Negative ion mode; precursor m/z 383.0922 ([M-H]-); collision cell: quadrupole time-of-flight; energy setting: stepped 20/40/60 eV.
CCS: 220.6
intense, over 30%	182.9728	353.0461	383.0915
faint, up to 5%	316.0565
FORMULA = C19H17ClN4O3
FRAGMENTS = 353.0461 C17H10ClN4O3-
RDBE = 13
GROUPS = amide; methoxy; aniline nitrogen; benzene ring; pyrimidine; aryl chloride
SMILES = COc1cc(NC(=O)c2cccc(Nc3ncccn3)c2)c(OC)cc1Cl
